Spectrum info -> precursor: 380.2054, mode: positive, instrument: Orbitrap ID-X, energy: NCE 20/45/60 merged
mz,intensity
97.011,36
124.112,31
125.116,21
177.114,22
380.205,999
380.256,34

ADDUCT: [M+Na]+
FORMULA: C19H27N5O2
FRAGMENTS: 124.112 C8H14N+
SMILES: CC(C(=O)N1CCC(COc2ccc(C(C)(C)C)nn2)C1)n1cccn1
